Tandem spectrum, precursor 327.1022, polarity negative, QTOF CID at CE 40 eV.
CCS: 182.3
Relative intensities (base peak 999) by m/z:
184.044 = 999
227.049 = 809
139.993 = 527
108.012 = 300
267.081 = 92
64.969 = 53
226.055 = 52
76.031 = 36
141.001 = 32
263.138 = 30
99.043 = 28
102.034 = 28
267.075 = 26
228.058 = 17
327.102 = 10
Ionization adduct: [M-H]-
Exact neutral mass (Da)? 328.1093
What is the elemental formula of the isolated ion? C14H19N2O5S-
What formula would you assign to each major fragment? 267.081 C12H15N2O3S-, 227.049 C9H11N2O3S-, 226.055 C10H12NO3S-, 184.044 C8H10NO2S-, 139.993 C6H4O2S-, 108.012 C2H6NO2S-, 76.031 C6H4-, 64.969 HO2S-
Can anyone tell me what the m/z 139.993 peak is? C6H4O2S-
Mass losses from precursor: C2H4O2 (acetic acid) to 267.081
Composition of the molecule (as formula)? C14H20N2O5S
RDBE: 6
Which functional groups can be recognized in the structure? carboxylic acid; amide; sulfonamide; benzene ring
Structural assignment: CN(C)S(=O)(=O)c1ccc(C(=O)NC(C)(C)CC(=O)O)cc1
